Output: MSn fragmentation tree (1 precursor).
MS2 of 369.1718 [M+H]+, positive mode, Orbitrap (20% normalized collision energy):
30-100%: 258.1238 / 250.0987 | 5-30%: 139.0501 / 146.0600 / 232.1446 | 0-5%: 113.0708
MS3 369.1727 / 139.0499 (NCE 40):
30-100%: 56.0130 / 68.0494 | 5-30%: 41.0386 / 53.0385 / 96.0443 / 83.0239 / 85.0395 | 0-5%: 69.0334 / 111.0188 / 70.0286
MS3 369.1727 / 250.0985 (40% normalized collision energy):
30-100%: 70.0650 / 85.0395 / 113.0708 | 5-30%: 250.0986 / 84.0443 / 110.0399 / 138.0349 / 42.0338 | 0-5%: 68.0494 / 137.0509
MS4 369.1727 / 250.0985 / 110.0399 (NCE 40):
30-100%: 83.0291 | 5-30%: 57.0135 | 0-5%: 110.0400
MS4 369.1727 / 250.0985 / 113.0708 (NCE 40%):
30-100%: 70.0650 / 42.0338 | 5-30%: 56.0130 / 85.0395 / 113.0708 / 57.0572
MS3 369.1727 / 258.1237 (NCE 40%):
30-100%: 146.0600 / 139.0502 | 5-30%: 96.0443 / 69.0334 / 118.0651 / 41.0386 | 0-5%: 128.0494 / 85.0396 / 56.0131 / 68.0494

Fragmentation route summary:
C20H22FN4O2+, minus C14H15FN2 gives C6H7N2O2+
C20H22FN4O2+, minus C8H9N gives C12H13FN3O2+, minus C6H8N2O2 gives C6H5FN+
C20H22FN4O2+, minus C8H9N gives C12H13FN3O2+, minus C7H4FNO gives C5H9N2O+
C20H22FN4O2+, minus C6H6FN gives C14H16N3O2+
{"formula": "C20H21FN4O2", "smiles": "O=C(Nc1ccc(F)cc1)NC1CCN(C(=O)N2CCc3ccccc32)C1"}
